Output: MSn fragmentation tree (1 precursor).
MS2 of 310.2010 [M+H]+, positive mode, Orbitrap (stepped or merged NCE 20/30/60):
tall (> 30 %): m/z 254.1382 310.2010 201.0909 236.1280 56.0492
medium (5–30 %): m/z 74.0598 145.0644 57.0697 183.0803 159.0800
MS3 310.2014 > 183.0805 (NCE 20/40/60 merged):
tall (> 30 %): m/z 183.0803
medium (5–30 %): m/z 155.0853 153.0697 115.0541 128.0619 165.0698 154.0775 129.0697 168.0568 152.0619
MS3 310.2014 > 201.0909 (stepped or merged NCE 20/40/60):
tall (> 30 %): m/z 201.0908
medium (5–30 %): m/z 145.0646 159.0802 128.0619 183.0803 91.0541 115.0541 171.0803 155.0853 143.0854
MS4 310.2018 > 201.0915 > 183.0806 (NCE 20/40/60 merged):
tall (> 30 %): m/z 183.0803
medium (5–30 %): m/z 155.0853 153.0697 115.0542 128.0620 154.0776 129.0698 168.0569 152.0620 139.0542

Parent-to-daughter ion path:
C17H28NO4+ -(C4H17NO3)-> C13H11O+
C17H28NO4+ -(C4H15NO2)-> C13H13O2+ -(H2O)-> C13H11O+
formula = C17H27NO4
smiles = CC(C)(C)NCC(O)COc1cccc2c1CC(O)C(O)C2
name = nadolol
